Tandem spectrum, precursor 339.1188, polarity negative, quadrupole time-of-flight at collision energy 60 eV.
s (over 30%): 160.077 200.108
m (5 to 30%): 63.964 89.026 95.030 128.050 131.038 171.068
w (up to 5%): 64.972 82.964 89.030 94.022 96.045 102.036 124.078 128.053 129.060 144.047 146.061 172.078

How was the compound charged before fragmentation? [M-H]-. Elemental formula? C16H21FN2O3S. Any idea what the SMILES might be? N(CC)(CC(=C)C)C(=O)c1ccc(F)c(S(=O)(=O)NC2CC2)c1.
